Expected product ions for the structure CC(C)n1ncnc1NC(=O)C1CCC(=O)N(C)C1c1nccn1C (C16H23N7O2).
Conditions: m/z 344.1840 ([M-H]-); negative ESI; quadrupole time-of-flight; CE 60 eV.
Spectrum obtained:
+++ >30%: m/z 83.0369 [C2H3N4-]
++ 5-30%: m/z 109.0163 [C3HN4O-]	260.1159
+ <5%: m/z 84.0459 [C4H6NO-]
